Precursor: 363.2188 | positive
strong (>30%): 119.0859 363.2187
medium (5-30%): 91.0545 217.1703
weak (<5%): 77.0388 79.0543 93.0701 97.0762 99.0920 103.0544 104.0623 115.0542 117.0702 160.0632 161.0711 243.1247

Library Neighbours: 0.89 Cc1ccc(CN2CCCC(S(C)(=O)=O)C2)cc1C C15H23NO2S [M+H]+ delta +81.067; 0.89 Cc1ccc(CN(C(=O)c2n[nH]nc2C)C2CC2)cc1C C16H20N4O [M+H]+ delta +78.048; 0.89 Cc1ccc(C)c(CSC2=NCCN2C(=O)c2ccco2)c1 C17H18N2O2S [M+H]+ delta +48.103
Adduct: [M+H]+
Neutral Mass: 362.2107
Formula: C22H26N4O
Fragments: 217.1703 C14H21N2+, 119.0859 C9H11+, 91.0545 C7H7+
Name: 2-({4-[(2,5-dimethylphenyl)methyl]piperazin-1-yl}methyl)-3,4-dihydroquinazolin-4-one
Smiles: Cc1ccc(C)c(CN2CCN(Cc3nc4ccccc4c(=O)[nH]3)CC2)c1
Instrument: Bruker timsTOF Pro 2
Collision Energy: stepped 20/40/60 eV
Ccs: 190.1
